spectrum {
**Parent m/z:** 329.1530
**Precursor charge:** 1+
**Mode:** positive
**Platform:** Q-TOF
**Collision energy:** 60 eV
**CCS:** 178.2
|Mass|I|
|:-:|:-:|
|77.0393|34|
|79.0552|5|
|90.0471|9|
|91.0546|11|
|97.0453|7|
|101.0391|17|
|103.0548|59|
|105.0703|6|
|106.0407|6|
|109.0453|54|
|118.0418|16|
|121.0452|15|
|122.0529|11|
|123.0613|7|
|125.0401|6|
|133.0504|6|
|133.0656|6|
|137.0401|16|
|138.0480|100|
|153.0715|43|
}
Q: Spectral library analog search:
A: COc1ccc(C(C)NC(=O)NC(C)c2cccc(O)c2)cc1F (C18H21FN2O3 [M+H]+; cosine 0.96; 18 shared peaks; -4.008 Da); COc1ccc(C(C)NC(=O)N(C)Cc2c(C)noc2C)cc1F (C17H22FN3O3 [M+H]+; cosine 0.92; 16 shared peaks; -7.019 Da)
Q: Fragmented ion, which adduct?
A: [M+H]+
Q: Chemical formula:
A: C16H17FN6O
Q: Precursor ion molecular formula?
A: C16H18FN6O+
Q: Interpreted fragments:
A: 153.0715 C9H10FO+, 137.0401 C8H6FO+, 122.0529 C8H7F+, 121.0452 C8H6F+, 109.0453 C7H6F+, 103.0548 C8H7+, 101.0391 C8H5+, 91.0546 C7H7+
Q: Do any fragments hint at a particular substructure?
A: 109.0453 = fluorobenzyl; 91.0546 = benzyl/tropylium
Q: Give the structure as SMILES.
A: COc1ccc(C(C)Nc2ncnc(-n3cccn3)c2N)cc1F
